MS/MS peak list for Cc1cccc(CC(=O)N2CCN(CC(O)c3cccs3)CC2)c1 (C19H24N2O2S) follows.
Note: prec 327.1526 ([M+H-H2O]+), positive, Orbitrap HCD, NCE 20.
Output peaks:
MZ | Abund | Ion
:-: | :-: | :-:
105.070 | 44 | C8H9+
195.095 | 338 | C10H15N2S+
284.111 | 25 | C17H18NOS+
327.152 | 1000 | C19H23N2OS+
